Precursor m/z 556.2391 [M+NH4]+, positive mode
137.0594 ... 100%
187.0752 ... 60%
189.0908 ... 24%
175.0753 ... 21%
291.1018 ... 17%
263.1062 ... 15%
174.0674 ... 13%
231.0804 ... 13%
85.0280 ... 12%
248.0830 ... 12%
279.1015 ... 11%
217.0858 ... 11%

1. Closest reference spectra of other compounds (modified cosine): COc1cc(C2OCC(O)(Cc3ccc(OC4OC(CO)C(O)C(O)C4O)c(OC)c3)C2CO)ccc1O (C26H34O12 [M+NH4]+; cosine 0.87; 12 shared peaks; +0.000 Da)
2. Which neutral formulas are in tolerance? C26H34O12 (+0.5 ppm), C29H24F2N8O (+2.2 ppm), C20H43O10PS2 (+3.2 ppm); 229 CHNOPSFCl formulas within 5 ppm
3. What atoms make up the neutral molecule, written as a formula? C26H34O12
4. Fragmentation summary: 189.0908 C12H13O2+; 187.0752 C12H11O2+; 137.0594 C8H9O2+
5. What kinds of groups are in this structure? phenol, alcohol, methoxy, glycoside, benzene ring
6. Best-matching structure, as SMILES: COc1cc2c(cc1O)C(c1ccc(OC3OC(CO)C(O)C(O)C3O)c(OC)c1)C(CO)C(O)(CO)C2
7. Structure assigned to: (+)-Cycloolivil glucoside
8. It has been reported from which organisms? Stereospermum cylindricum
9. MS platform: Orbitrap ID-X
10. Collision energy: NCE 60%
